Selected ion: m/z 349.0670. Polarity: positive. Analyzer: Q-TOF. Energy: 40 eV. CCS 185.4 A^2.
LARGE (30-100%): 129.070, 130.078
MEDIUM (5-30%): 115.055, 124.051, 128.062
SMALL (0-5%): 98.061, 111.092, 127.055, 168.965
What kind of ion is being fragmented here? [M+H]+
Which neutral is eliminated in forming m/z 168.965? C8H12N4O
What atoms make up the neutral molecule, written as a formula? C15H17BrN4O
Structural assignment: Cc1c(C(=O)NC2CC(c3ccc(Br)cc3)C2)nnn1C
